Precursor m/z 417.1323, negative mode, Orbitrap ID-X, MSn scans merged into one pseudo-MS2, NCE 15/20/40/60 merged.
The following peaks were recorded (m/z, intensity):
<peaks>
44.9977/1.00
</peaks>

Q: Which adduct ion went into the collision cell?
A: [M+HCOO]-
Q: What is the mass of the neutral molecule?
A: 372.1353
Q: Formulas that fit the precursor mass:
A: C15H27F2O4PS (+1.4 ppm), C17H22F6S (-1.5 ppm), C19H21ClN4O2 (-3.2 ppm); 55 CHNOPSFCl formulas within 5 ppm
Q: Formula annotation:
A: C19H21ClN4O2
Q: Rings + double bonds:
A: 11
Q: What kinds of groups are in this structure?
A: amide; benzene ring; piperidine; pyrimidine; aryl chloride
Q: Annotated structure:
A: CNC(=O)C1CCN(C(=O)c2cc(C)nc(-c3ccc(Cl)cc3)n2)CC1
